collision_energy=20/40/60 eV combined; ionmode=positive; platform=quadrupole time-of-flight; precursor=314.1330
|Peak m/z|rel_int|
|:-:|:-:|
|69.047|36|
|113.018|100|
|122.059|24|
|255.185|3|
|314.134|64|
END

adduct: [M+H-CH3OH]+
formula: C18H23N3O2S
smiles: COCc1csc(NC(=O)NCC2CCc3ccccc3CC2)n1
